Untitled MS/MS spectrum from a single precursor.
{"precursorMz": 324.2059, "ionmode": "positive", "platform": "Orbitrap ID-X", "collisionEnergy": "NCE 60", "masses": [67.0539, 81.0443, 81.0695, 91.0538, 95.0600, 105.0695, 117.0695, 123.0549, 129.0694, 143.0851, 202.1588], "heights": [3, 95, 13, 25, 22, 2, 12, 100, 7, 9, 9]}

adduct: [M+H]+
formula: C20H25N3O
smiles: O=C(CCc1ncc[nH]1)N1C2CCC1CC(Cc1ccccc1)C2
